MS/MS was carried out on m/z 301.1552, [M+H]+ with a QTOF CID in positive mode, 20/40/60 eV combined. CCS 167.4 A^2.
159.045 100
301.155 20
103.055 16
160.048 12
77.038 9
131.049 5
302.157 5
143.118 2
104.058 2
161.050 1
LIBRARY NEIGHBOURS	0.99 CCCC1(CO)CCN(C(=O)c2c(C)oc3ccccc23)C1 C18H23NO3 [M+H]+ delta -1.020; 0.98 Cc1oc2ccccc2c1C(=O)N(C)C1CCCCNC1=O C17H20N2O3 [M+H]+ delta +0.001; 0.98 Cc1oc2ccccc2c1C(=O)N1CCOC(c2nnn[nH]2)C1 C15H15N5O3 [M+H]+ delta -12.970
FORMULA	C17H20N2O3
SMILES	Cc1oc2ccccc2c1C(=O)N1CC2OCCN(C)C2C1
